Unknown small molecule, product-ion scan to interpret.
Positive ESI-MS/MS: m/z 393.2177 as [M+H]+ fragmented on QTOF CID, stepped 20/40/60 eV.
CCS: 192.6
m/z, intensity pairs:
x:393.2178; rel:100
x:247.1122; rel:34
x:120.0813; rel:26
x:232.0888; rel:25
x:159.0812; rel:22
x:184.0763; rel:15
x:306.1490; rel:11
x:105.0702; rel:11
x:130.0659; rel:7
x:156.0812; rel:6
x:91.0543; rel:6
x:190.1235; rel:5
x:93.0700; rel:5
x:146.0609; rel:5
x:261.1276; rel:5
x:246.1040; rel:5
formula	C24H28N2O3
smiles	Cc1ccc2c(CC(=O)NCc3ccccc3CN3CCOCC3)coc2c1C
